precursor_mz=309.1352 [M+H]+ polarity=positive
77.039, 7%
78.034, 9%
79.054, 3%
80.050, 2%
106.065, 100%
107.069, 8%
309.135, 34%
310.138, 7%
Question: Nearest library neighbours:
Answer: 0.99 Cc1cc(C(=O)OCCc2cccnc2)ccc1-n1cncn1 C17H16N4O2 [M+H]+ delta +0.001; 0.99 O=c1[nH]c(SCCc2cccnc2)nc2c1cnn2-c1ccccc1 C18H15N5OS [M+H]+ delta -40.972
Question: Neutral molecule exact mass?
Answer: 308.1273
Question: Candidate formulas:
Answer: C17H16N4O2 (+1.9 ppm), C9H20F4N4OS (-4.8 ppm), C13H22ClFN2O3 (-7.7 ppm), C10H21FN6S2 (+8.5 ppm); 37 CHNOPSFCl formulas within 10 ppm
Question: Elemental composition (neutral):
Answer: C17H16N4O2
Question: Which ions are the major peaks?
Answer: 106.065 C7H8N+, 78.034 C5H4N+, 77.039 C6H5+
Question: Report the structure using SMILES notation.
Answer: Cc1cc(-n2cncn2)ccc1C(=O)OCCc1cccnc1
Question: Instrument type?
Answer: Bruker timsTOF Pro 2
Question: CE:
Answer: stepped 20/40/60 eV
Question: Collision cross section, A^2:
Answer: 177.3
